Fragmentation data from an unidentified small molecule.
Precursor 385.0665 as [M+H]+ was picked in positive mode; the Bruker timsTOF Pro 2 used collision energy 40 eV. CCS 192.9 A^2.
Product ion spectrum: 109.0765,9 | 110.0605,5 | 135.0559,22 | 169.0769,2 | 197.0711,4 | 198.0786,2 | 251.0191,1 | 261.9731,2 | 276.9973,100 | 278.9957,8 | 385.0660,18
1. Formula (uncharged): C18H17BrN4O
2. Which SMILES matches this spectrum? CCc1c(C(=O)Nc2cnccc2C)cnn1-c1ccc(Br)cc1
